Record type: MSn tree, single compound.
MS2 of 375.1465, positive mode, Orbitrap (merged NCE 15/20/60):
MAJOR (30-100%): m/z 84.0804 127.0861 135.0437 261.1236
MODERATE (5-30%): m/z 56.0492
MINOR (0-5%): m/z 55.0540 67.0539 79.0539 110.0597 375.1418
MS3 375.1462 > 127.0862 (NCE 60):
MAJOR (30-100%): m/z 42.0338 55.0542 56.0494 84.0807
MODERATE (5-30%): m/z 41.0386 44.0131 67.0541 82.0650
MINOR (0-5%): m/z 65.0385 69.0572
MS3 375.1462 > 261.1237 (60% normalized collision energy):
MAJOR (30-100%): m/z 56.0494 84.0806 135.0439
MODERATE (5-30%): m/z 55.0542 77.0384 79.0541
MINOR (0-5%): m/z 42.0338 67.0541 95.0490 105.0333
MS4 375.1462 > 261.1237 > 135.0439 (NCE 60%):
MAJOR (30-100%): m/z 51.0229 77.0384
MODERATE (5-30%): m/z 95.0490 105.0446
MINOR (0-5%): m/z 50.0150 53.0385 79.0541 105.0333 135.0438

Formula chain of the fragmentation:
C18H20FN4O4+ -(C12H9FN2O3)-> C6H11N2O+
C18H20FN4O4+ -(C4H3FN2O)-> C14H17N2O3+ -(C6H10N2O)-> C8H7O2+
1. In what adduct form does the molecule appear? [M+H]+
2. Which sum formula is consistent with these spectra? C18H19FN4O4
3. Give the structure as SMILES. O=C(NCc1ccc2c(c1)OCO2)N1CCCC(Oc2ncc(F)cn2)C1
